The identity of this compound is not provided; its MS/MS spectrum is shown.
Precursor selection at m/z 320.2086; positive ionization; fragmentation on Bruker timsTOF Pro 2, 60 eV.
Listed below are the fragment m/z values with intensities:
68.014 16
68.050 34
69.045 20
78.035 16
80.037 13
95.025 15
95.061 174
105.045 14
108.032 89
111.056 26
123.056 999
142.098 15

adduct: [M+H]+
neutral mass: 319.2008
fragments: 123.056 C6H7N2O+; 95.061 C5H7N2+; 68.050 C4H6N+
formula: C16H25N5O2
rdbe: 7
smiles: CCc1c(C(=O)N2CCN3C(=O)NCC3C2)cnn1CC(C)C
